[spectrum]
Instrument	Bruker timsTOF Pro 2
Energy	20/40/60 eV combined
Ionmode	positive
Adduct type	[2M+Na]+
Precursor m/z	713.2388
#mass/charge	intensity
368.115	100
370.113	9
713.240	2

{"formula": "C18H20ClN3O2", "precursor_ion": "C36H40Cl2N6NaO4+"}
